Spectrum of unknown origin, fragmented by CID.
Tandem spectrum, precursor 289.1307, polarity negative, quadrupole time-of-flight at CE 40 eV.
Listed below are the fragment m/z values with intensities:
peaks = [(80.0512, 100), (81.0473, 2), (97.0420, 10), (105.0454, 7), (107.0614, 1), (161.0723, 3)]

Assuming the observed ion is [M-H]-, M is 289.1307 + 1.0073 = 290.1380 Da.
Note: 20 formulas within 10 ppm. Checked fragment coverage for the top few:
C14H18N4O3 +0.3 ppm, 100%
C8H19N8O2P +3.9 ppm, 100%
C10H14N10O +9.6 ppm, 100%
Spectrum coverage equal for C14H18N4O3 and C10H14N10O. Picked C14H18N4O3, +0.3 ppm, RDBE 8.
Assigned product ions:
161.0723 C9H9N2O-, loss of C5H8N2O2
105.0454 C6H5N2-, loss of C8H12N2O3
97.0420 C4H5N2O-, loss of C10H12N2O2
80.0512 C5H6N-, loss of C9H11N3O3
Interpreted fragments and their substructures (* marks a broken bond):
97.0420 *Oc1cnn(C)c1
80.0512 *c1c[nH]cc1C
The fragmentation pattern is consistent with Cc1c[nH]cc1C(=O)NC1COCC1Oc1cnn(C)c1, formula C14H18N4O3.
